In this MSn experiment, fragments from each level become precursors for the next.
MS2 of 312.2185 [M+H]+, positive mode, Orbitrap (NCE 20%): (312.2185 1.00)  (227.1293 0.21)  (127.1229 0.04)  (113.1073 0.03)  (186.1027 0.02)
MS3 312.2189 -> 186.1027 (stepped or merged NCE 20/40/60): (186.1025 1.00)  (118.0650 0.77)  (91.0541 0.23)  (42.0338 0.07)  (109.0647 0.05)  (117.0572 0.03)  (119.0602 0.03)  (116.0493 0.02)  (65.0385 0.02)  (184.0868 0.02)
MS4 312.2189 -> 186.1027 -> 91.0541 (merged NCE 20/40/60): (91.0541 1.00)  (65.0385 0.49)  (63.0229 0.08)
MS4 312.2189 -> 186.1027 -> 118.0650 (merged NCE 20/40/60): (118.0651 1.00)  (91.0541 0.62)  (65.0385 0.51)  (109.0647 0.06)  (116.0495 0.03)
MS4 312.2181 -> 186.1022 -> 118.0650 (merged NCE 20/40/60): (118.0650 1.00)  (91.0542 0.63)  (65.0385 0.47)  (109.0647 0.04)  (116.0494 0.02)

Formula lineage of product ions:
C18H26N5+ -(C7H14N2)-> C11H12N3+ -(C4H5N3)-> C7H7+
Neutral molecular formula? C18H25N5. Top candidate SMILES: CCCN1CCN(c2nc(-c3cccc(C)c3)nnc2C)CC1.
